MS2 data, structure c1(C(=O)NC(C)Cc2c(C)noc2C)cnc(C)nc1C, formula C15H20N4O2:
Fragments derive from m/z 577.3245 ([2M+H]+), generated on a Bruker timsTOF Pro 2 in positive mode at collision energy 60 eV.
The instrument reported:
135.0552/100 289.1664/51 96.0833/17 138.0905/11
